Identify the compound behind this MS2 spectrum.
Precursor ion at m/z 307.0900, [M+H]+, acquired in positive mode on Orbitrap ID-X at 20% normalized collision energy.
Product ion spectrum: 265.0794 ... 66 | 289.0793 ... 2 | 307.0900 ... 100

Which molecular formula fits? C18H14N2OS
Structure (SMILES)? CC(=O)Nc1nc(-c2ccc3c(c2)Cc2ccccc2-3)cs1
